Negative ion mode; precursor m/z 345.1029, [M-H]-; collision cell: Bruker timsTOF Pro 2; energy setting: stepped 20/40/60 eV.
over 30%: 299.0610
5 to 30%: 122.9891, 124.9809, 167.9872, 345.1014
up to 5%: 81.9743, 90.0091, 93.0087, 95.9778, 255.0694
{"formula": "C16H18N4O3S", "smiles": "c1(NC(=O)OCC)scnc1C(=O)NCC1(c2ccncc2)CC1"}
